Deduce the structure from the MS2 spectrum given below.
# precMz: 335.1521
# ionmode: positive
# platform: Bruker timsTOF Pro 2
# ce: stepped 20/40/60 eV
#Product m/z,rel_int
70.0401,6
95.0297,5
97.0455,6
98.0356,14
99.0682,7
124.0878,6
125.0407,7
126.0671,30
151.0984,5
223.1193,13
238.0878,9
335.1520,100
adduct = [M+H]+
formula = C16H19FN4O3
smiles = CCn1cnnc1C1CN(C(=O)COc2ccccc2F)CCO1
